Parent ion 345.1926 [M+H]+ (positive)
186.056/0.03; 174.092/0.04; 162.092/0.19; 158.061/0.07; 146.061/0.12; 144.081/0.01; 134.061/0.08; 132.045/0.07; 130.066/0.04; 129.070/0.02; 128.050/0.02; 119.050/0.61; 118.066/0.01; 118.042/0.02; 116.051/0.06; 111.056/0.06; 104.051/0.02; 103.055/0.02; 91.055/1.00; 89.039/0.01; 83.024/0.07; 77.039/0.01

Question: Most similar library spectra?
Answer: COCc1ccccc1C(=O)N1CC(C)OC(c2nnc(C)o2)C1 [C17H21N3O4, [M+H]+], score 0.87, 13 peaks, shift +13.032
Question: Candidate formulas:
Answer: C18H24N4O3 (+1.4 ppm), C15H31ClF2N2S (-3.3 ppm), C16H29N2O4P (-3.4 ppm), C10H29ClN8OS (-5.9 ppm), C13H30F2N4S2 (-7.8 ppm); 44 CHNOPSFCl formulas within 10 ppm
Question: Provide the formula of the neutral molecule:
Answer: C18H24N4O3
Question: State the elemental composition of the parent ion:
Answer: C18H25N4O3+
Question: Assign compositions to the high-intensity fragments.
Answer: 162.092 C10H12NO+; 119.050 C8H7O+; 91.055 C7H7+
Question: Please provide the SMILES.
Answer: Cc1noc(C2CN(Cc3ccccc3C(=O)N(C)C)CC(C)O2)n1
Question: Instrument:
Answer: Bruker timsTOF Pro 2
Question: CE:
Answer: 60 eV
Question: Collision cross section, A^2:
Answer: 186.5
